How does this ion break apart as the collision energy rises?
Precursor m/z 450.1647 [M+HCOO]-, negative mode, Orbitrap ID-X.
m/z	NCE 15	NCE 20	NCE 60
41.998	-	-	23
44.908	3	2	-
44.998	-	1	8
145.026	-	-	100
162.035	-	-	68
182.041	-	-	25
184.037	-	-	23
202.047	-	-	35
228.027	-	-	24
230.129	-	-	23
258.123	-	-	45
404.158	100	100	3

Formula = C21H22F3N3O2
Smiles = O=C(CNC(=O)c1cccc(C(F)(F)F)c1)NC1CCN(Cc2ccccc2)C1
